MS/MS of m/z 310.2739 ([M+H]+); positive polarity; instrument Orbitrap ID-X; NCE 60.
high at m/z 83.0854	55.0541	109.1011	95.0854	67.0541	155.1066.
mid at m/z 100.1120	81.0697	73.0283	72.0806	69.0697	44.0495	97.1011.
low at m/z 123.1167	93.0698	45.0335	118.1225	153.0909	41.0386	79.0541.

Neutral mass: 309.2668. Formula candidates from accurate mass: C19H35NO2 (-0.5 ppm), C12H32FN7O (+4.5 ppm). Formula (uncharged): C19H35NO2. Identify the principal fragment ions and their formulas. 109.1011 C8H13+, 83.0854 C6H11+, 55.0541 C4H7+. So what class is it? Organic acids and derivatives > Carboxylic acids and derivatives > Carboxylic acid derivatives. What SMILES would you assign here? CCN(CC)CCOC(=O)C1(C2CCCCC2)CCCCC1. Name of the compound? dicyclomine.
